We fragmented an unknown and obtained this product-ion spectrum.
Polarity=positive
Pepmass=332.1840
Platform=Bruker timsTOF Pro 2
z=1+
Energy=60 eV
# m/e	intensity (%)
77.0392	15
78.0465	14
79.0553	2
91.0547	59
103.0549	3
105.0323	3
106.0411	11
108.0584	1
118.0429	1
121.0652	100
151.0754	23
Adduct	[M+Na]+
Formula	C17H27NO4
Smiles	CCOCC(=O)N(Cc1ccc(OC)cc1OC)C(C)(C)C
